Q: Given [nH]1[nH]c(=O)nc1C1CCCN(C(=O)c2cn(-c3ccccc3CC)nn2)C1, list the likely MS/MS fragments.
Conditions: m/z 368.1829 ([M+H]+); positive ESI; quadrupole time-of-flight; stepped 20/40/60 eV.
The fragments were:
132.0788 356
159.0745 999
167.0938 340 C7H11N4O+
172.0771 616
174.0927 983
297.1720 810
340.1776 386
368.1843 415 C18H22N7O2+
